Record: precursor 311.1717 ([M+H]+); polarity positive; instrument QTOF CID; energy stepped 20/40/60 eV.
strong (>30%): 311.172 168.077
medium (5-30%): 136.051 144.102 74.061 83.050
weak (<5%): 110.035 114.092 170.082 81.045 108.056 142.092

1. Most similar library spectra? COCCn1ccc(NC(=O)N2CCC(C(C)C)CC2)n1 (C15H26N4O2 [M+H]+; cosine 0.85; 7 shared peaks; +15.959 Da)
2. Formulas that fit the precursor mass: C14H28ClFN2S (-0.5 ppm), C14H22N4O4 (+1.0 ppm), C16H29Cl2F (+4.5 ppm), C15H23FN4S (+5.4 ppm); 25 CHNOPSFCl formulas within 10 ppm
3. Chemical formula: C14H22N4O4
4. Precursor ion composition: C14H23N4O4+
5. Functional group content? methoxy, urea, morpholine, pyrazole
6. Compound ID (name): N-[1-(2-methoxyethyl)-1H-pyrazol-3-yl]-2,6-dioxa-9-azaspiro[4.5]decane-9-carboxamide
7. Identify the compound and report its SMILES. COCCn1ccc(NC(=O)N2CCOC3(CCOC3)C2)n1
